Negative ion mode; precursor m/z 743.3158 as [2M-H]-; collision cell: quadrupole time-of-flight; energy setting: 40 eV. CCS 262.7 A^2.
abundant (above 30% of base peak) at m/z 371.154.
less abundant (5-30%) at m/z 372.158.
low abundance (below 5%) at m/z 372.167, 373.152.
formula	C19H24N4O2S
